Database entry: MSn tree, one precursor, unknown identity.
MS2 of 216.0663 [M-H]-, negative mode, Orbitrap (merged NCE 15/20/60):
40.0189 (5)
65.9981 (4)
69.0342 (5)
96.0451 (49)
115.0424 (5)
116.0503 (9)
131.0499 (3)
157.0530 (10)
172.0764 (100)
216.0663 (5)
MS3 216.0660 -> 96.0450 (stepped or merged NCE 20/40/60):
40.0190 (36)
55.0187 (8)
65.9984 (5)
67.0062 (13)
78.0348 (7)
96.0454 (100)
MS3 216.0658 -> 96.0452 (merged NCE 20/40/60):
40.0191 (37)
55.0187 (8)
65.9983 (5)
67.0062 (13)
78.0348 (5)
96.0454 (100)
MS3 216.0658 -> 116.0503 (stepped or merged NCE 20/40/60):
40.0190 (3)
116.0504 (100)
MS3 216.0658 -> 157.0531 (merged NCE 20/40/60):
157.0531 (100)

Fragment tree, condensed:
C12H10NO3- -(C7H4O2)-> C5H6NO-
C12H10NO3- -(C7H4O2)-> C5H6NO-
C12H10NO3- -(C4H4O3)-> C8H6N-
C12H10NO3- -(C2H3O2)-> C10H7NO-
FORMULA	C12H11NO3
SMILES	CCc1onc(-c2ccccc2)c1C(=O)O
